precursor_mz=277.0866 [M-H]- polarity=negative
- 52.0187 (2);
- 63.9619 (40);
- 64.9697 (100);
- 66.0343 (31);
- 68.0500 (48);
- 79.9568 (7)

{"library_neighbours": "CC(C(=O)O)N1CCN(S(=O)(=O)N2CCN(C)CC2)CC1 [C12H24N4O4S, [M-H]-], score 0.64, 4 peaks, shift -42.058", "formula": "C10H18N2O5S", "smiles": "C=CCC(NS(=O)(=O)N1CCOC(C)C1)C(=O)O", "instrument": "Orbitrap ID-X", "collision_energy": "60% (normalized)"}
